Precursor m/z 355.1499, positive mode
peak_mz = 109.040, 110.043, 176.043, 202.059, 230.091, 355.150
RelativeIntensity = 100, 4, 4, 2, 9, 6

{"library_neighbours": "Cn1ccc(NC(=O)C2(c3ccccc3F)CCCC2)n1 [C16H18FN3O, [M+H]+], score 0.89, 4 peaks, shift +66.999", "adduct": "[M+H]+", "formula": "C15H17F3N6O", "fragments": "230.091 C10H11F3N3+, 176.043 C6H5F3N3+, 109.040 C5H5N2O+", "smiles": "Cn1cc(C(=O)NC2CCN(c3nccc(C(F)(F)F)n3)CC2)cn1", "name": "1-methyl-N-{1-[4-(trifluoromethyl)pyrimidin-2-yl]piperidin-4-yl}-1H-pyrazole-4-carboxamide", "instrument": "Bruker timsTOF Pro 2", "collision_energy": "20/40/60 eV combined", "ccs": "181.2"}
